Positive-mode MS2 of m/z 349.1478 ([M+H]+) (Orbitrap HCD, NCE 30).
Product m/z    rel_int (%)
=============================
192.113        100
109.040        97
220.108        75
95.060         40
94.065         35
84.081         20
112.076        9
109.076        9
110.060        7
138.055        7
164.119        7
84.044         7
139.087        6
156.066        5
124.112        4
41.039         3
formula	C17H18F2N4O2
smiles	O=C(Nc1cc(F)ccc1F)N1CCCC(c2nc(C3CC3)no2)C1
